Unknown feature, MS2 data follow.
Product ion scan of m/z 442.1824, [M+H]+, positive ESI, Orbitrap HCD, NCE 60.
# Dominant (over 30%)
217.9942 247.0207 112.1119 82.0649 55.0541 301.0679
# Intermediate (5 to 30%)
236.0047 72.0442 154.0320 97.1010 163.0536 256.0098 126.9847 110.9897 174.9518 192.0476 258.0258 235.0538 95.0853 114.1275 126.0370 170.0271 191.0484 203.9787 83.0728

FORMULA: C20H31N3O4S2
SMILES: CC1CCC(NC(=O)C2CCN(S(=O)(=O)c3cc(C(=O)N(C)C)cs3)CC2)CC1
NAME: 1-{[4-(DIMETHYLCARBAMOYL)THIOPHEN-2-YL]SULFONYL}-N-(4-METHYLCYCLOHEXYL)PIPERIDINE-4-CARBOXAMIDE
